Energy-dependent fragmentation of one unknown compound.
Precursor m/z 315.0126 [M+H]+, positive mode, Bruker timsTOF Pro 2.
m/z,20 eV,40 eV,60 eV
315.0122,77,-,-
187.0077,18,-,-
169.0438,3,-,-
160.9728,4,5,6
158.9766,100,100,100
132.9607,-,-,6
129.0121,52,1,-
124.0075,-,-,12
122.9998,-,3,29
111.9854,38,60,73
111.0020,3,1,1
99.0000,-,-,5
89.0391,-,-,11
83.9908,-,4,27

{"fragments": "187.0077 C9H9Cl2+, 158.9766 C7H5Cl2+, 129.0121 C4H5N2OS+, 124.0075 C7H5Cl+, 122.9998 C7H4Cl+, 111.9854 C4H2NOS+, 83.9908 C3H2NS+", "formula": "C13H12Cl2N2OS", "smiles": "CC(CNC(=O)c1cscn1)c1c(Cl)cccc1Cl"}
